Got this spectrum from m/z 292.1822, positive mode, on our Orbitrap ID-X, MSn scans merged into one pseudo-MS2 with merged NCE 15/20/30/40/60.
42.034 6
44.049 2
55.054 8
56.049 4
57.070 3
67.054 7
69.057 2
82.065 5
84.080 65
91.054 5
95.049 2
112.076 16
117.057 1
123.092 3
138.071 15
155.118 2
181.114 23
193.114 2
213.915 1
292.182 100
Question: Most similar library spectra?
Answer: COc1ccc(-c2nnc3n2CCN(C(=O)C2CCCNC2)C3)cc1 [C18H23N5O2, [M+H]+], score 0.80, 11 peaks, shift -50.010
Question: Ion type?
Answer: [M+H]+
Question: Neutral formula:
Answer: C16H22FN3O
Question: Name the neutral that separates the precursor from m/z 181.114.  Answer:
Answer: C6H9NO
Question: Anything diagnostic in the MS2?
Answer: 57.070 = butyl cation
Question: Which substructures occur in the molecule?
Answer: amide, secondary amine, aniline nitrogen, benzene ring, piperazine, pyrrolidine, aryl fluoride
Question: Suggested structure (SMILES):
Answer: C(=O)(N1CCN(c2ccccc2F)CC1)C1(C)CCNC1
